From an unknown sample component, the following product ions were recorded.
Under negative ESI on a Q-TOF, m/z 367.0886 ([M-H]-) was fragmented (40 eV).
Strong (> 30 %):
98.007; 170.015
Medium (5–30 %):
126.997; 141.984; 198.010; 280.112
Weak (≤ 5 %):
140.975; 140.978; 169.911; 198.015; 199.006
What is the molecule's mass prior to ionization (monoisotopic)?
368.0961
Annotated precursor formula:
C17H20ClN2O3S-
Assigned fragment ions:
98.007 C4H4NS-
Which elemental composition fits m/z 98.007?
C4H4NS-
Loss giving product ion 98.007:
C13H16ClNO3
Composition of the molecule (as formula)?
C17H21ClN2O3S
Ring/double-bond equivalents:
8
What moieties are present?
amide; benzene ring; thiazole; aryl chloride
Any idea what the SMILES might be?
CCCOc1c(Cl)cc(C(=O)NCc2nc(C)cs2)cc1OCC
